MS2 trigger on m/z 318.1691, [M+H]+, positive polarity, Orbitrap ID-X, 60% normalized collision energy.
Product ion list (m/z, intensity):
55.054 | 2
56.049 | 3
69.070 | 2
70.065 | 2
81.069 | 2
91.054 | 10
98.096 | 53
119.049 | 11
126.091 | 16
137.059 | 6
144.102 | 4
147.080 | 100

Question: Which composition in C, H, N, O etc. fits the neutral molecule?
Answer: C18H23NO4
Question: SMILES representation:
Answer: CC1CC(C(=O)O)CN(C(=O)Cc2ccc3c(c2)CCCO3)C1
